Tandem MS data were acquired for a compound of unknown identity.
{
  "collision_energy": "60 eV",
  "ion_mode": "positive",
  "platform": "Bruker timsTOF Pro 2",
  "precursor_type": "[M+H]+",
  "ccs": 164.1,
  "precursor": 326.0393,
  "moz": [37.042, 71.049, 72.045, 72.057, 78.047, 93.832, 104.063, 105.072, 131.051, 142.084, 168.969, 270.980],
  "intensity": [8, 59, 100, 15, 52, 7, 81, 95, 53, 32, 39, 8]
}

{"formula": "C14H16BrNO3", "rdbe": "7", "smiles": "O=C(C1CCCO1)N1CCOc2cc(Br)ccc2C1"}
